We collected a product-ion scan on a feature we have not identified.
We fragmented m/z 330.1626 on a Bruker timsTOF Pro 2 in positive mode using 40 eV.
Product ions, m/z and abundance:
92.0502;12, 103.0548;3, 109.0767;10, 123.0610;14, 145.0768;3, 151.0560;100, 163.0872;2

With [M+H]+ as the ion type, we get M = 330.1626 - 1.0073 = 329.1553.
Accurate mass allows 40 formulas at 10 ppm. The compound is C18H20FN3O2 (+4.2 ppm, 10 rings plus double bonds).
Peak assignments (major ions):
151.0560 C9H8FO+, loss of C9H13N3O
123.0610 C8H8F+, loss of C10H13N3O2
Fragment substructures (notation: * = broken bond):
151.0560 *C(=O)c1cc(C)c(F)c(C)c1
123.0610 *c1cc(C)c(F)c(C)c1
Hence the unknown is c1c(C(=O)NCCC(=O)NCc2ccccn2)cc(C)c(F)c1C, corresponding to C18H20FN3O2.
